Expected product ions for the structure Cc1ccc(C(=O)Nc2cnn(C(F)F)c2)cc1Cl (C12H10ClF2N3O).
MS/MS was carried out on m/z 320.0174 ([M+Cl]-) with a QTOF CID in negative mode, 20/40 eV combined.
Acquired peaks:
138.0119 54
217.0086 114
217.0165 206
264.0307 221
284.0396 999
Ion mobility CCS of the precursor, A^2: 168.9
